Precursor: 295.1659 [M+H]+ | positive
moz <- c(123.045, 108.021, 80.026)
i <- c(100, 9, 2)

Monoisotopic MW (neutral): 294.1580. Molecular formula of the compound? C15H22N2O4. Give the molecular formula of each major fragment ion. 123.045 C7H7O2+; 108.021 C6H4O2+. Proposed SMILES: CCOC(=O)NC(CNC(=O)c1ccc(CC)o1)C1CC1. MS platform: Bruker timsTOF Pro 2. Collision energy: 60 eV. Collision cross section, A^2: 173.0.
